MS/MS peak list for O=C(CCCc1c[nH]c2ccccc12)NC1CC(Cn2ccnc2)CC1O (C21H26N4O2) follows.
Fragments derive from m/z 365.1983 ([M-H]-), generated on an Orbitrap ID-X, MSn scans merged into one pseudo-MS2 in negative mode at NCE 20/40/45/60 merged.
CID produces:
m/z: 41.998,58.030,67.030,116.051,128.051,130.066,142.066,156.082,166.066,183.093,184.077,201.103,295.145,365.198
I: 12.8,8.7,71.2,14.2,2.2,2.7,29.9,5.3,2.2,8.1,12.7,100.0,9.2,92.0
